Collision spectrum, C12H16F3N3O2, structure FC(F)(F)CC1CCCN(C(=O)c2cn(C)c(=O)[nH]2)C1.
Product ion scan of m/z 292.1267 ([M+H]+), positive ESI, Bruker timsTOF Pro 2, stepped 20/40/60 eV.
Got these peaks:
125.035 100 C5H5N2O2+
292.127 38 C12H17F3N3O2+
69.045 10 C3H5N2+
168.100 8 C7H13F3N+
97.040 3 C4H5N2O+
Collision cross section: 157.0
